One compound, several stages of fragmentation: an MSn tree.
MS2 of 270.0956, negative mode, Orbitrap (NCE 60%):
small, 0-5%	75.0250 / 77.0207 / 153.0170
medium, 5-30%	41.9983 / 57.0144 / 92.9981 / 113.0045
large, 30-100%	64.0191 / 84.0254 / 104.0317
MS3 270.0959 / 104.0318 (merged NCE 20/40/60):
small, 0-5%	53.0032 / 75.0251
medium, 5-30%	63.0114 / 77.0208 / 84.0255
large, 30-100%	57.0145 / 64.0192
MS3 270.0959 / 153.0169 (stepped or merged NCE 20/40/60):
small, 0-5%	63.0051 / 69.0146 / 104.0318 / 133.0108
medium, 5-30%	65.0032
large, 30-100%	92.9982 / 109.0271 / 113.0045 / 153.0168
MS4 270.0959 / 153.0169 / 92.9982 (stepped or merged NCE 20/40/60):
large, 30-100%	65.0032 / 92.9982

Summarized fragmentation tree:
C10H15F3NO4-, minus C6H11FO4 gives C4H4F2N-
C10H15F3NO4-, minus C5H11NO2 gives C5H4F3O2-, minus F3H3 gives C5HO2-
{"adduct": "[M-H]-", "formula": "C10H16F3NO4", "smiles": "CC(C)(C)OC(=O)NC(CCC(F)(F)F)C(=O)O"}
